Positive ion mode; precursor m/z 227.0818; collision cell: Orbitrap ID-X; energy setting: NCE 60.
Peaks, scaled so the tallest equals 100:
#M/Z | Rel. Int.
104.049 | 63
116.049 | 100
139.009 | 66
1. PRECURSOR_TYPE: [M+H-H2O]+
2. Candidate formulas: C13H12N2O3 (+1.2 ppm), C10H16ClF3O (+3.7 ppm), C8H13ClN6O (+4.7 ppm); 10 CHNOPSFCl formulas within 5 ppm
3. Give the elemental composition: C13H12N2O3
4. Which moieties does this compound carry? carboxylic acid; benzene ring; imidazole
5. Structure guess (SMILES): O=C(O)c1nc(-c2ccccc2)n2c1COCC2
